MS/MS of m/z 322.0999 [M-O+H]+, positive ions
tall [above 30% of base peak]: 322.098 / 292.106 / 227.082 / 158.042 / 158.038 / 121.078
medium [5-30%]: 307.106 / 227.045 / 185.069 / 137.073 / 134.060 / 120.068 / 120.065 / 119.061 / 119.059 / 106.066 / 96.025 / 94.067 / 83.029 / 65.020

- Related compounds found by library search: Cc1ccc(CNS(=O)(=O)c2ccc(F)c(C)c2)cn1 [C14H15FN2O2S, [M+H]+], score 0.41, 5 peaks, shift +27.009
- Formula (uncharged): C15H13F2N3O4
- Assigned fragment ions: 227.082 C13H11N2O2+; 227.045 C12H7N2O3+; 158.042 C7H6F2NO+; 134.060 C8H8NO+; 120.068 C7H8N2+; 119.059 C7H7N2+; 65.020 C2H3F2+
- Can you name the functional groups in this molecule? amide, nitro, benzene ring, pyridine
- Enter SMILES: CN(C(=O)c1cc(OCC(F)F)ccn1)c1ccc([N+](=O)[O-])cc1
- Molecule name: 4-(2,2-difluoroethoxy)-N-methyl-N-(4-nitrophenyl)pyridine-2-carboxamide
- Instrument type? Bruker timsTOF Pro 2
- Which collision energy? 20/40/60 eV combined
- CCS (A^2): 165.0
